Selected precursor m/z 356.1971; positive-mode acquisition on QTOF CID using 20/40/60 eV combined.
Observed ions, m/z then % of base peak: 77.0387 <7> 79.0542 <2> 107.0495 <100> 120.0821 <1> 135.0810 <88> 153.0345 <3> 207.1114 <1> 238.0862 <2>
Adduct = [M+H]+
Formula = C20H25N3O3
Smiles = c1cc(NC(C)=O)ccc1NC(=O)CN(C)Cc1ccc(OCC)cc1
